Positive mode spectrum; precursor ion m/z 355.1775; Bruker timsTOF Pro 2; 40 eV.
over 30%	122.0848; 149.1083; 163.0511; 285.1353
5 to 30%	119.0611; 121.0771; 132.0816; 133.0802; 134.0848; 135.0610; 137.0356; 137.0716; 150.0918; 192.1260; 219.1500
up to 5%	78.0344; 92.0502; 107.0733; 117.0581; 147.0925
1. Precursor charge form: [M+H]+
2. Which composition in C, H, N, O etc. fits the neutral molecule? C19H22N4O3
3. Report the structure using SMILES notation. Cc1ccc(NC(=O)C(C)C)cc1NCCn1c(=O)oc2cccnc21
